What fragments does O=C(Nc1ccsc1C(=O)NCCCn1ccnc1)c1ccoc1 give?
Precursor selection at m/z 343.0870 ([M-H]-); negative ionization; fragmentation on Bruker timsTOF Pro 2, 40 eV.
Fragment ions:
x=67.0198 y=6; x=95.9918 y=4; x=123.9859 y=100; x=136.0219 y=3; x=150.0012 y=2; x=163.0086 y=3; x=164.0177 y=69; x=192.0127 y=71
CCS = 180.3
